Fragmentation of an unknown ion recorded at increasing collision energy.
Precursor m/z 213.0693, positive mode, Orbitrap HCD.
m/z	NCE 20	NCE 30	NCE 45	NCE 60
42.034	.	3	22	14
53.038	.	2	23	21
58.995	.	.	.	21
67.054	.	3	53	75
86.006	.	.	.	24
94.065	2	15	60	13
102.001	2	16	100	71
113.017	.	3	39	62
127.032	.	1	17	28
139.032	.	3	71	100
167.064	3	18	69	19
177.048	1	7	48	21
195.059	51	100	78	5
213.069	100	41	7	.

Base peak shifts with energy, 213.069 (C9H13N2O2S+) first, then 139.032 (C6H7N2S+) at the top of the ramp.
1. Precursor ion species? [M+H]+
2. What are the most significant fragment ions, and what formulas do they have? 195.059 C9H11N2OS+; 177.048 C9H9N2S+; 167.064 C8H11N2S+; 139.032 C6H7N2S+; 127.032 C5H7N2S+; 113.017 C4H5N2S+; 94.065 C6H8N+; 86.006 C3H4NS+
3. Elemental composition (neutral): C9H12N2O2S
4. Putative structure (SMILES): C1CCN(c2nccs2)CC1C(=O)O
5. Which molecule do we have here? 1-(thiazol-2-yl)piperidine-3-carboxylic acid
